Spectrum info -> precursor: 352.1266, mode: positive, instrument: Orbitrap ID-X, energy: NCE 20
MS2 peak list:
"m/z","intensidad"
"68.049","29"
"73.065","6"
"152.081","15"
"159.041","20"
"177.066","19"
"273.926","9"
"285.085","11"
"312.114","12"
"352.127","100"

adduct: [M+H]+
neutral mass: 351.1195
precursor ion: C17H17F3N3O2+
fragments: 312.114 C17H15FN3O2+; 177.066 C9H9N2O2+; 159.041 C8H6F3+; 152.081 C7H10N3O+; 68.049 C4H6N+
formula: C17H16F3N3O2
rdbe: 10
smiles: O=C(NCc1cccc(C(F)(F)F)c1)c1ncoc1C1C2CNC1C2
